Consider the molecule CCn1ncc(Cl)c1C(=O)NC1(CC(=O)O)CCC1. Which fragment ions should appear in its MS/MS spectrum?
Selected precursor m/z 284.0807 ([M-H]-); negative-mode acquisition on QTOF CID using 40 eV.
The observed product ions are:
large [30-100%]: 100.9903, 102.0107
medium [5-30%]: 73.9798, 129.0242
small [0-5%]: 72.9717
